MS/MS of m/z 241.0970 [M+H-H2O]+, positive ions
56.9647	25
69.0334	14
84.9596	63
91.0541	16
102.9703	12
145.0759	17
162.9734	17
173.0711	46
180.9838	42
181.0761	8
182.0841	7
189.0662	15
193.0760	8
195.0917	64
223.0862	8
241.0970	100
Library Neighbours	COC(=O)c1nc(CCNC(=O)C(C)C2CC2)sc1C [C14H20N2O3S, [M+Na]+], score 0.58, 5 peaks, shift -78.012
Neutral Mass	258.1004
Candidate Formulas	C14H14N2O3 (-0.6 ppm), C11H18ClF3O (+1.8 ppm), C9H17F3N2OS (-4.2 ppm); 12 CHNOPSFCl formulas within 5 ppm
Formula	C14H14N2O3
Smiles	O=C(O)C1CCOC1c1nccn1-c1ccccc1
Instrument	Orbitrap ID-X, MSn scans merged into one pseudo-MS2
Collision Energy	merged NCE 20/40/45/60
